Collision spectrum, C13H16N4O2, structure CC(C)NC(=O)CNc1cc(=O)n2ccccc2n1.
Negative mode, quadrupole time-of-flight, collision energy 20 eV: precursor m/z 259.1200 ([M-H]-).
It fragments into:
259.1216 41 C13H15N4O2-
174.0667 60 C9H8N3O-
165.0672 999
139.0865 107
117.0460 113 C7H5N2-
97.0416 123 C4H5N2O-
93.0449 33
